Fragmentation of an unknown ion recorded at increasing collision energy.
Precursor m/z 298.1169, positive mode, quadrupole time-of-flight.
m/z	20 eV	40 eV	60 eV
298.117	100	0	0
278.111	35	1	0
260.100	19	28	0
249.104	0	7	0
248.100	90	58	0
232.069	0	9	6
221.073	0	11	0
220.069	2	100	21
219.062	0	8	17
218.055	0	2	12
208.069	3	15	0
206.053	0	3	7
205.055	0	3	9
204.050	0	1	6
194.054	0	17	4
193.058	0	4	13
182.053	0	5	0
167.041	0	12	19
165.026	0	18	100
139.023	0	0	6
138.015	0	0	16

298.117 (C14H15F3N3O+) is most intense at low collision energy but is overtaken by 165.026 (C8H3F2N2+) at high collision energy.
Ionized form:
[M+H]+
What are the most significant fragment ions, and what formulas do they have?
278.111 C14H14F2N3O+, 167.041 C8H5F2N2+, 165.026 C8H3F2N2+
Molecular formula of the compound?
C14H14F3N3O
Best-matching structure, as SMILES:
OCC1(F)CCCN(c2cnc3cc(F)c(F)cc3n2)C1
Substance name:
[1-(6,7-difluoroquinoxalin-2-yl)-3-fluoropiperidin-3-yl]methanol
